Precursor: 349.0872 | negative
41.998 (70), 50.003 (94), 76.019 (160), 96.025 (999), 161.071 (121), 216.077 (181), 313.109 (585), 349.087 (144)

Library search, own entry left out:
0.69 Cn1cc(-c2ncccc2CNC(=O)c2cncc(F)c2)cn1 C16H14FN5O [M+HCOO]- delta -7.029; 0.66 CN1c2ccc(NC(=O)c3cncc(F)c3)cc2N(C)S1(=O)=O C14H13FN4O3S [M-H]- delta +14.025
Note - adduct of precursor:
[M+Cl]-
Candidate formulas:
C16H15FN4O2 (-0.3 ppm), C15H22O5S (-3.2 ppm), C10H21Cl2FN6 (-3.4 ppm), C11H15F5N4O (+3.8 ppm), C19H22S2 (+4.8 ppm); 24 CHNOPSFCl formulas within 5 ppm
Based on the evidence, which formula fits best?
C16H15FN4O2
Write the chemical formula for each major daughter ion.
161.071 C9H9N2O-, 96.025 C5H3FN-, 76.019 C5H2N-, 50.003 C3N-, 41.998 CNO-
What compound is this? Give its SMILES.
O=C(NCc1cncc(N2CCCC2=O)c1)c1cncc(F)c1
Which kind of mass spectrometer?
Orbitrap ID-X, MSn scans merged into one pseudo-MS2
Which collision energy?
NCE 15/20/40/60 merged
